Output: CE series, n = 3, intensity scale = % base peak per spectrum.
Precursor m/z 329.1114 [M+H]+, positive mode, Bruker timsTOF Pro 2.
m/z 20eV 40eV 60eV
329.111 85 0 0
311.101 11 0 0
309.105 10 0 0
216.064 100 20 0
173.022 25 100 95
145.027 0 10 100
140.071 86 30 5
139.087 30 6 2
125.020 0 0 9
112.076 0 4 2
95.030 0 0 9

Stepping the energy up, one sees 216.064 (C10H9F3NO+) lose its lead to 145.027 (C7H4F3+).
- Label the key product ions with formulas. 311.101 C15H14F3N2O2+; 309.105 C15H15F2N2O3+; 216.064 C10H9F3NO+; 173.022 C8H4F3O+; 145.027 C7H4F3+
- Which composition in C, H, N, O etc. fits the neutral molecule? C15H15F3N2O3
- SMILES: O=C(NCCN1C(=O)CCCC1=O)c1cccc(C(F)F)c1F
